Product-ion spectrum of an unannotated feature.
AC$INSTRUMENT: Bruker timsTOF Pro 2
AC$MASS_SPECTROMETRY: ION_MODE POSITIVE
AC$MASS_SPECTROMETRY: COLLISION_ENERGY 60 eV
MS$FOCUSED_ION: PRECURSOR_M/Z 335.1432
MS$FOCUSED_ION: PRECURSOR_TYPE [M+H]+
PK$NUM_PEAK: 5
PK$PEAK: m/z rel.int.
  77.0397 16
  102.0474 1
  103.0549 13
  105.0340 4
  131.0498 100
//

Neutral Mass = 334.1351
Precursor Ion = C17H23N2O3S+
Fragments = 131.0498 C9H7O+, 103.0549 C8H7+, 77.0397 C6H5+
Diagnostic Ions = 77.0397 = phenyl
Formula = C17H22N2O3S
Rdbe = 8
Groups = tertiary amine, sulfonamide, benzene ring, furan
Smiles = O=S(=O)(C1CC1)N1CCCN(Cc2cc3ccccc3o2)CC1
